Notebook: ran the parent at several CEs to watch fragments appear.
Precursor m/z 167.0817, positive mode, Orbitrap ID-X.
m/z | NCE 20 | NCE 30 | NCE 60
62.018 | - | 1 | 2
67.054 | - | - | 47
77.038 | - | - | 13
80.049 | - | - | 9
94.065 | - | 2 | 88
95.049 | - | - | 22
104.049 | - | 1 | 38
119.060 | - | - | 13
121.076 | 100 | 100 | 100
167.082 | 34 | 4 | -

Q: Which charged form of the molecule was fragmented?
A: [M+H]+
Q: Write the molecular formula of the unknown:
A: C8H10N2O2
Q: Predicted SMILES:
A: O=C(O)C1CCCc2[nH]cnc21
